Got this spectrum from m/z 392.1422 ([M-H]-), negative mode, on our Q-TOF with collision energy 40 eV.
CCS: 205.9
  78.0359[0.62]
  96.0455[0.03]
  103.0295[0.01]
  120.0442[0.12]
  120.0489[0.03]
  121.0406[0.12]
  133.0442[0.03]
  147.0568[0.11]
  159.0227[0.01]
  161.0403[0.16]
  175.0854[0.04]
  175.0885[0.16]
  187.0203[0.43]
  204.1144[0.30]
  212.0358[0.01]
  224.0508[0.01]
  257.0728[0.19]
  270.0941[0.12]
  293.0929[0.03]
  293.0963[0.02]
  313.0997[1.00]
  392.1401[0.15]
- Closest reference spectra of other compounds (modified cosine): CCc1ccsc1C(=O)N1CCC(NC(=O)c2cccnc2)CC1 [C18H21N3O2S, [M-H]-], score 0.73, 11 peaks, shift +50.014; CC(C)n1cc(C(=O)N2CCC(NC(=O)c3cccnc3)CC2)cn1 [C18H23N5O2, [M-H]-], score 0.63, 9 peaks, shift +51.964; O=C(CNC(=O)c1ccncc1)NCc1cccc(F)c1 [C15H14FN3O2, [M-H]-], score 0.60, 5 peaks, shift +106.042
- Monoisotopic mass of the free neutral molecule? 393.1489
- Which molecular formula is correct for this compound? C22H20FN3O3
- What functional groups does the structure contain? amide; benzene ring; pyridine; piperidine; furan; aryl fluoride
- Resolved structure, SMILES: O=C(NC1CCN(C(=O)c2ccc(-c3ccc(F)cc3)o2)CC1)c1cccnc1
